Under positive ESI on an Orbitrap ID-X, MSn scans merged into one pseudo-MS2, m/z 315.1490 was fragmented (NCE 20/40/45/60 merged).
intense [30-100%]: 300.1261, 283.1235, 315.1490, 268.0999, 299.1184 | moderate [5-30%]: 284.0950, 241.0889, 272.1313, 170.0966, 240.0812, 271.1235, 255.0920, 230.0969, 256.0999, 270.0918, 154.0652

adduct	[M+H]+
fragments	300.1261 C20H16N2O+, 299.1184 C20H15N2O+, 284.0950 C19H12N2O+, 283.1235 C20H15N2+, 272.1313 C19H16N2+, 268.0999 C19H12N2+, 241.0889 C18H11N+, 170.0966 C12H12N+
neutral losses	CH3 (a methyl radical) to 300.1261
formula	C21H18N2O
smiles	CN(C)c1ccc(C=C2C(=O)Nc3ccccc32)c2ccccc12
name	MAZ51
